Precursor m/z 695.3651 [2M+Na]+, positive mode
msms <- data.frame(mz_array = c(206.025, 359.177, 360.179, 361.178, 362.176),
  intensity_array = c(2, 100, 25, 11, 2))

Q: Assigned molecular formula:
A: C18H28N2O2S
Q: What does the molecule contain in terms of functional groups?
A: amide, lactam, thioether
Q: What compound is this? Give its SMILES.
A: O=C(C1CSC2(C)CCC(=O)N12)N(C1CCCC1)C1CCCC1
Q: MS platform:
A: Bruker timsTOF Pro 2
Q: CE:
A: 60 eV
Q: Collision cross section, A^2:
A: 260.1
